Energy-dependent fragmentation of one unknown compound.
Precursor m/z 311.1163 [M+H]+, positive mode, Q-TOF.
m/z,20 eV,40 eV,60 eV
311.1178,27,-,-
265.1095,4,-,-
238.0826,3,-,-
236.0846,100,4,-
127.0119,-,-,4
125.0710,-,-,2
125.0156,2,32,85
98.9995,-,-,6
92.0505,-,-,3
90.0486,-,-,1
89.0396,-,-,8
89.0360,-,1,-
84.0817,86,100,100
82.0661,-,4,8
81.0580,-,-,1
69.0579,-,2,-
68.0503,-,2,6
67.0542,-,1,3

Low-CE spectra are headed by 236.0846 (C13H15ClNO+); high-CE spectra are headed by 84.0817 (C5H10N+).
{"fragments": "236.0846 C13H15ClNO+, 125.0156 C7H6Cl+, 84.0817 C5H10N+", "formula": "C15H19ClN2O3", "smiles": "CC1(NCC(=O)O)CCN(C(=O)Cc2cccc(Cl)c2)C1"}
